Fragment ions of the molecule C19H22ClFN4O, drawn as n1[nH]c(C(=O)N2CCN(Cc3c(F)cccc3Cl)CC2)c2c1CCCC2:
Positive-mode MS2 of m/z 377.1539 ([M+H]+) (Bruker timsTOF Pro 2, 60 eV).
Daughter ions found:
strong (>30%): 143.0063 [C7H5ClF+] 149.0714 [C8H9N2O+]
medium (5-30%): 148.0877
weak (<5%): 77.0390 [C6H5+] 94.0657 107.0298 [C7H4F+] 121.0402 [C6H5N2O+]
CCS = 192.3
